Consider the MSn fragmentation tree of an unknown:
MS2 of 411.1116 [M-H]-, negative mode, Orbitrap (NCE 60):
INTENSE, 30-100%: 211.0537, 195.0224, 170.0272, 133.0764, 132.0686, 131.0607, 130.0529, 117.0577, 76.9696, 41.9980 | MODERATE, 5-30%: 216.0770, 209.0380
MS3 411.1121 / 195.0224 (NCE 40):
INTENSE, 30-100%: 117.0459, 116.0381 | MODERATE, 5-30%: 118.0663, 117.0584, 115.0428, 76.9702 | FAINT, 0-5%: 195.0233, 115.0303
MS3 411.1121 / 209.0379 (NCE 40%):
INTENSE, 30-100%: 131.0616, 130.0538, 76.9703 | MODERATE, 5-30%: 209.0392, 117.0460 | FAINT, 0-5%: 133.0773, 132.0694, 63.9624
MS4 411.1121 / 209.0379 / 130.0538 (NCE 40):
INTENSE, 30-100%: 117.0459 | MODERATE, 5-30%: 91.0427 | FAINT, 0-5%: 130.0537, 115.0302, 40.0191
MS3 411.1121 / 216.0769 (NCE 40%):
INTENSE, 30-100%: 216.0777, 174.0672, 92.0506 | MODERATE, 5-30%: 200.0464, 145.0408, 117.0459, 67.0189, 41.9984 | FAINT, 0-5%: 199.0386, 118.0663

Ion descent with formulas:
C20H19N4O4S-, minus C12H12N2O2 gives C8H7N2O2S-
C20H19N4O4S-, minus C11H10N2O2 gives C9H9N2O2S-, minus CH3O2S gives C8H6N2-
Question: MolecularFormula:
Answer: C20H20N4O4S
Question: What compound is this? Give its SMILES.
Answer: CC(=NNC(=O)c1c(-c2ccccc2)noc1C)c1ccc(NS(C)(=O)=O)cc1
